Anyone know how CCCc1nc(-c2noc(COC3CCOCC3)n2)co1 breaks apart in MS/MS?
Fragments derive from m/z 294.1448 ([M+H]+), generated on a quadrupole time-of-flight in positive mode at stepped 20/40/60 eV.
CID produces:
67.055 115 C5H7+
83.025 175 C3H3N2O+
85.065 225 C5H9O+
123.043 21
140.046 148 C5H6N3O2+
141.030 67
152.082 469 C7H10N3O+
164.082 26 C8H10N3O+
210.087 999 C9H12N3O3+
264.135 42 C13H18N3O3+
294.145 154 C14H20N3O4+
